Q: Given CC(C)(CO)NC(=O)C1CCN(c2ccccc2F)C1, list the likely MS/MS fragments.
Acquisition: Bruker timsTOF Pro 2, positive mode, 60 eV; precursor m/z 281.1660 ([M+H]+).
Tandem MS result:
tall (above 30% of base peak): [95.029 [C6H4F+] 122.040 [C7H5FN+]]
medium (5-30%): [75.023 [C6H3+] 102.034 [C7H4N+] 109.045 [C7H6F+] 115.054 [C9H7+] 124.056 [C7H7FN+] 136.056 [C8H7FN+] 148.056 [C9H7FN+] 162.072 [C10H9FN+] 164.087 [C10H11FN+]]
short (below 5%): [69.034 [C4H5O+] 74.016 77.038 [C6H5+] 142.066 [C10H8N+] 149.063 [C9H8FN+]]
